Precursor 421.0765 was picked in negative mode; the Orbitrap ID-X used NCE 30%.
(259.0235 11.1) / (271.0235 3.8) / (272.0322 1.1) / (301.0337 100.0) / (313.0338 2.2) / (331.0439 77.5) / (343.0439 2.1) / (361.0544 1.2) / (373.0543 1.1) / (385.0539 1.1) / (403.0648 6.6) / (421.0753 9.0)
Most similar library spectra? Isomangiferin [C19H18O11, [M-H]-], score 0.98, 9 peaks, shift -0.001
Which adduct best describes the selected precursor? [M-H]-
Which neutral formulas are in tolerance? C16H24ClN2O5PS (+1.3 ppm), C15H17ClF6N2O3 (+1.4 ppm), C19H17F3N4S2 (-2.1 ppm), C21H15FN4O3S (-2.6 ppm), C19H18O11 (-2.7 ppm); 139 CHNOPSFCl formulas within 5 ppm
MolecularFormula: C19H18O11
MS2 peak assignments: 403.0648 C19H15O10-, 331.0439 C16H11O8-, 301.0337 C15H9O7-, 271.0235 C14H7O6-, 259.0235 C13H7O6-
Class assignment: Benzopyrans / 1-benzopyrans
Pathway/superclass/class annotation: Shikimates and Phenylpropanoids / Xanthones
Putative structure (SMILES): O=c1c2cc(O)c(O)cc2oc2cc(O)c(C3OC(CO)C(O)C(O)C3O)c(O)c12
Name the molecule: Mangiferin
It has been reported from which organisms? Mangifera indica, Salacia reticulata, Hypericum sampsonii and 95 more
